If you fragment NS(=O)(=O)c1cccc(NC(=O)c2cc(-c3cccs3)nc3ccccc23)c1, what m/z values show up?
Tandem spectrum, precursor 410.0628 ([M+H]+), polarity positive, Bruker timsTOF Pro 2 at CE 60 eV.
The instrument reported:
tall at m/z 210.038 [C13H8NS+], 211.045.
medium at m/z 128.050 [C9H6N+], 166.065, 209.030, 213.044, 238.032 [C14H8NOS+], 295.086, 301.078 [C19H13N2S+], 311.063 [C20H11N2S+], 327.059 [C20H11N2OS+].
short at m/z 167.072, 183.027, 228.047, 312.068, 329.072 [C20H13N2OS+].
